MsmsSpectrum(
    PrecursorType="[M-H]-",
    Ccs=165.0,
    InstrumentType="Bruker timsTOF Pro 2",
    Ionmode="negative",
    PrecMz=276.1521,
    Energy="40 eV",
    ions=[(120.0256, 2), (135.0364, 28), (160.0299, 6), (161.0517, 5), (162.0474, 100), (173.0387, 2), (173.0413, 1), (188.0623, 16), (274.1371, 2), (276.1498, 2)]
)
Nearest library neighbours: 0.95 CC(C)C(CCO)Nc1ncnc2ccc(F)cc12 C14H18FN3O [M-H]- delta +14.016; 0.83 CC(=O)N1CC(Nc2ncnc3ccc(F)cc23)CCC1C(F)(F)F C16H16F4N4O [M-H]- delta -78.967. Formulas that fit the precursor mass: C15H20FN3O (+1.2 ppm), C17H24ClN (-1.3 ppm), C10H20F5N3 (+5.9 ppm), C8H17F2N9 (+6.8 ppm), C15H23N3S (-6.8 ppm); 10 CHNOPSFCl formulas within 10 ppm. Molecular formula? C15H20FN3O. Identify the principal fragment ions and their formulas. 188.0623 C10H7FN3-; 162.0474 C8H5FN3-; 161.0517 C9H6FN2-; 160.0299 C8H3FN3-. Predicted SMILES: CCC(CC(C)CO)Nc1ncnc2ccc(F)cc12.
